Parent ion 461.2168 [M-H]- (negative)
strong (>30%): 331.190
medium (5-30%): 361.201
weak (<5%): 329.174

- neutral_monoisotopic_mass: 462.2254
- Which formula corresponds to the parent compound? C25H34O8
- What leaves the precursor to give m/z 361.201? C4H4O3
- Chemotaxonomic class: Pregnane steroids
- Identify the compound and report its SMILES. C1CC2=CC(=O)CCC2(C)C2C(O)CC3(C)C(CCC3(O)C(=O)COC(=O)CCC(=O)O)C12
- Any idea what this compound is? hydrocortisone hemisuccinate
- Instrument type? Orbitrap ID-X
- Collision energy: NCE 15
